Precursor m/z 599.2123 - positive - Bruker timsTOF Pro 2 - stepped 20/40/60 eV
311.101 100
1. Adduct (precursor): [2M+Na]+
2. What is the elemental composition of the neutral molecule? C15H16N2O4
